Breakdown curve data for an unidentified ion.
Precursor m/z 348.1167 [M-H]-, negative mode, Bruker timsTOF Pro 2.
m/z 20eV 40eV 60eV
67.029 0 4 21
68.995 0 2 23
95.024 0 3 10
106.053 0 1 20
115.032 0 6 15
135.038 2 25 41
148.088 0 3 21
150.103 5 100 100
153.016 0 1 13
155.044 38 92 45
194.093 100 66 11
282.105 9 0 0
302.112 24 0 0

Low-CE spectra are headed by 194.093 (C9H12N3O2-); high-CE spectra are headed by 150.103 (C8H12N3-).
FRAGMENTS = 302.112 C16H14F2N3O-, 194.093 C9H12N3O2-, 153.016 C8H3F2O-, 150.103 C8H12N3-, 148.088 C8H10N3-, 95.024 C4H3N2O-, 67.029 C3H3N2-
FORMULA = C17H17F2N3O3
NAME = 5-{1-[2-(2,3-difluorophenyl)acetyl]piperidin-2-yl}-1H-pyrazole-4-carboxylic acid
SMILES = O=C(O)c1cn[nH]c1C1CCCCN1C(=O)Cc1cccc(F)c1F
